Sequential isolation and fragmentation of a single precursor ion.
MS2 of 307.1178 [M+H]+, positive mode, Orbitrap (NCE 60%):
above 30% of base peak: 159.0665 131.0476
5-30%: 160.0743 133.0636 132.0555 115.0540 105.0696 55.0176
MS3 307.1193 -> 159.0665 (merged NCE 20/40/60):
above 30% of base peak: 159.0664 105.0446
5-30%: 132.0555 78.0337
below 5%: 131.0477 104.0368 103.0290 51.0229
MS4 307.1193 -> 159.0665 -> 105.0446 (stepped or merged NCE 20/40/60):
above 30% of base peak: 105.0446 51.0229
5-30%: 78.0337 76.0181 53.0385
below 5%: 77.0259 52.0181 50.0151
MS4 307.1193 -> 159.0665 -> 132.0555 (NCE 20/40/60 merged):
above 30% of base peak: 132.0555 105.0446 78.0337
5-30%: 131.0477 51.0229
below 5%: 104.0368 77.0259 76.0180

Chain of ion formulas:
C17H15N4O2+ -(C9H8O2)-> C8H7N4+ -(C2H2N2)-> C6H5N2+
C17H15N4O2+ -(C9H8O2)-> C8H7N4+ -(CHN)-> C7H6N3+
MolecularFormula:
C17H14N4O2
Write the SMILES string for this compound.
c1coc(C(CNc2ncnc3cnccc23)c2ccco2)c1
